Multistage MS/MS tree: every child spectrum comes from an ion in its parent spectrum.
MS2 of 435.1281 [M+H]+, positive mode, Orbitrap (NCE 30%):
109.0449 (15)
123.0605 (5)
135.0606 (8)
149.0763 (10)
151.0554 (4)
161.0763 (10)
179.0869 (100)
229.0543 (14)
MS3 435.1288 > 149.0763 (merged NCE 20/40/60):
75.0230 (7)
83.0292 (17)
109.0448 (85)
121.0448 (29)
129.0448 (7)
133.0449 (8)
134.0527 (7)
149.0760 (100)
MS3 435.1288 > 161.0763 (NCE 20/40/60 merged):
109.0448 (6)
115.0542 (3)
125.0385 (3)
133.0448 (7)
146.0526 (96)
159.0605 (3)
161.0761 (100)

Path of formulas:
C22H22ClF2N2O3+ -(C12H12ClFN2O3)-> C10H10F+
C22H22ClF2N2O3+ -(C11H12ClFN2O3)-> C11H10F+
Elemental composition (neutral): C22H21ClF2N2O3. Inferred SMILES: O=C1C(NC(=O)C2(c3ccc(F)cc3)CCOCC2)CCN1c1ccc(Cl)c(F)c1.
